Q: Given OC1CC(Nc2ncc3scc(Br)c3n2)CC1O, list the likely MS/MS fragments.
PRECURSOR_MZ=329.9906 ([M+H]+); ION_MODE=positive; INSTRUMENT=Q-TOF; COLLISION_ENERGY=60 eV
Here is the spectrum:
(74.0033,2),(82.0662,3),(96.9981,6),(106.9823,4),(123.0019,5),(124.0091,18),(133.9939,25),(150.0088,3),(151.0207,66),(175.9180,4),(202.9273,12),(212.9114,100),(229.9381,81),(253.9355,3)
